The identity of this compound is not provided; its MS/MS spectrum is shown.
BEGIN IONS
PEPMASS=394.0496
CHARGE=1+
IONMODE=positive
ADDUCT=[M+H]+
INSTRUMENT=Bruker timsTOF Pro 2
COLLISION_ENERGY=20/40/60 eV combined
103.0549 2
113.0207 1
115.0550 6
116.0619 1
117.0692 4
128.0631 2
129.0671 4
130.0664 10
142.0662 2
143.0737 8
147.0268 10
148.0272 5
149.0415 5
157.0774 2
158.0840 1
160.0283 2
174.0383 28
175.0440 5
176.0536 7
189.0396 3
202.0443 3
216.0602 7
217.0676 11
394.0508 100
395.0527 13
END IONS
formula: C17H13F2N3O2S2
smiles: O=S(=O)(Nc1nnc(C2(c3ccccc3)CC2)s1)c1cc(F)cc(F)c1
